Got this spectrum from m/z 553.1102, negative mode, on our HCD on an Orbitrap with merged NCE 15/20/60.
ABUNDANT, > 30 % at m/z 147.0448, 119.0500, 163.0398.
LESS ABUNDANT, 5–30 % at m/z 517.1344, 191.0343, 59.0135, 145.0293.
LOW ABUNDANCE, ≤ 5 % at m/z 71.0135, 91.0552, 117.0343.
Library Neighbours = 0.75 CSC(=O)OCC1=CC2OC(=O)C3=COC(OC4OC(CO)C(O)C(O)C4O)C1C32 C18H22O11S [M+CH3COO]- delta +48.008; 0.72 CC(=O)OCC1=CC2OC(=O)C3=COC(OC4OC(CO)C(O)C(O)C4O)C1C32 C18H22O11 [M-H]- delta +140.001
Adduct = [M+Cl]-
Formula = C25H26O12
Fragments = 517.1344 C25H25O12-; 191.0343 C10H7O4-; 163.0398 C9H7O3-; 147.0448 C9H7O2-; 145.0293 C9H5O2-; 119.0500 C8H7O-; 71.0135 C3H3O2-; 59.0135 C2H3O2-
Diagnostic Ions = 163.0398 = coumarate, 59.0135 = acetate or sugar cross-ring ion
Np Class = Terpenoids; Monoterpenoids
Smiles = O=C1OC2C=C(COC(=O)C=Cc3ccc(O)cc3)C3C(OC4OC(CO)C(O)C(O)C4O)OC=C1C23
Name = 10-O-Coumaroyl-10-O-deacetylasperuloside
Reported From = Daphniphyllum himalense, Daphniphyllum himalaense, among others
